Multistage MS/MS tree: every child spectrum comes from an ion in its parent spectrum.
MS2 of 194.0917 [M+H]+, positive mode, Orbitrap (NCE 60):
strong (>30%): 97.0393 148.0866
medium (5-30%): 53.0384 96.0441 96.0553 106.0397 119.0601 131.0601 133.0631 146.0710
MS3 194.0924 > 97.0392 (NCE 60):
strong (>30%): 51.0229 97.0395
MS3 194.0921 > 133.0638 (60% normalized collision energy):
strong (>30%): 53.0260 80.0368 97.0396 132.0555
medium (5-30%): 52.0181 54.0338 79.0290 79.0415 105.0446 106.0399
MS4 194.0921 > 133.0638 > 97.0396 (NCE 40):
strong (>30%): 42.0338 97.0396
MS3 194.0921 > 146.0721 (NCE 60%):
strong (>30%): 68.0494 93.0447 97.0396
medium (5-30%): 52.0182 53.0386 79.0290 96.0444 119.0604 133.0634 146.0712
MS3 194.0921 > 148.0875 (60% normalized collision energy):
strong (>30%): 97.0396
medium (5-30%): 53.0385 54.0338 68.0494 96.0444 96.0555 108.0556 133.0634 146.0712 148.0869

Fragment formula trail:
C9H12N3O2+ -(CH4O2)-> C8H8N3+
C9H12N3O2+ -(CH2O2)-> C8H10N3+
Q: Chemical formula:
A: C9H11N3O2
Q: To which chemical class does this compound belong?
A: Organic acids and derivatives > Carboxylic acids and derivatives
Q: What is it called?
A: 1-(pyrimidin-2-yl)pyrrolidine-2-carboxylic acid
Q: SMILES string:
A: O=C(O)C1CCCN1c1ncccn1
